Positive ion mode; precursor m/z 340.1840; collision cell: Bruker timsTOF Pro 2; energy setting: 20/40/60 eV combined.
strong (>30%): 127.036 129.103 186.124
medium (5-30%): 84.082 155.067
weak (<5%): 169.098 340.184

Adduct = [M+H]+
Precursor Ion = C17H24F2N3O2+
Fragments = 186.124 C8H16N3O2+; 169.098 C8H13N2O2+; 155.067 C9H9F2+; 129.103 C6H13N2O+; 127.036 C7H5F2+; 84.082 C5H10N+
Formula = C17H23F2N3O2
Rdbe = 7
Groups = amide, lactam, secondary amine, benzene ring, aryl fluoride
Smiles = CCC(NCC(=O)NC1CCCCNC1=O)c1ccc(F)cc1F
